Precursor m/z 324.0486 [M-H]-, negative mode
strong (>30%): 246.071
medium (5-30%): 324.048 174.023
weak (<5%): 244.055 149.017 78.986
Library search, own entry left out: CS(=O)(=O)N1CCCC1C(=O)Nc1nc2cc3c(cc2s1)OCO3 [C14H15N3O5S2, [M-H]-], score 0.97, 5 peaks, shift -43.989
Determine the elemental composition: C13H15N3O3S2
Proposed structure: CS(=O)(=O)N1CCCC1C(=O)Nc1ccc2ncsc2c1
Instrument: Bruker timsTOF Pro 2
Which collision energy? 20 eV
CCS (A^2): 184.6
